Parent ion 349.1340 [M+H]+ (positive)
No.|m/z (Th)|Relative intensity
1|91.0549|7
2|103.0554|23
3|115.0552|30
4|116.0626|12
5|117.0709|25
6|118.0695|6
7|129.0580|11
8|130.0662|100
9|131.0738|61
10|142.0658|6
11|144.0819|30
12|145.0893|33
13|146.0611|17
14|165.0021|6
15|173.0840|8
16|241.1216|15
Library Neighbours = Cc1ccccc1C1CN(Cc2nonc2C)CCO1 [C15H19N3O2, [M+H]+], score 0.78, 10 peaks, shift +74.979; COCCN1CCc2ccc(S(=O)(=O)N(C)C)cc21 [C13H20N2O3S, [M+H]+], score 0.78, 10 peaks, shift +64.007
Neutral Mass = 348.1256
Formula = C16H20N4O3S
Fragments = 145.0893 C10H11N+, 131.0738 C9H9N+, 130.0662 C9H8N+
Diagnostic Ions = 91.0549 = benzyl/tropylium
Smiles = CN(C)S(=O)(=O)c1cccc2c1CCN(C(=O)Cn1ccnc1)C2
Name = 2-[2-(1H-imidazol-1-yl)acetyl]-N,N-dimethyl-1,2,3,4-tetrahydroisoquinoline-5-sulfonamide
Instrument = Bruker timsTOF Pro 2
Collision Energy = 60 eV
Ccs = 174.8
